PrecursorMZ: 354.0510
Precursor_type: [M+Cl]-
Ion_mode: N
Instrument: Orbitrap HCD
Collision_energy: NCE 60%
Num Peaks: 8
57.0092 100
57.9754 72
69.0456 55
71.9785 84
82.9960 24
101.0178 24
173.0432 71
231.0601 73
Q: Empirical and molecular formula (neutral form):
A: C15H17N3OS2
Q: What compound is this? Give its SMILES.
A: CCNC(=S)NNC(=O)c1csc(C)c1-c1ccccc1
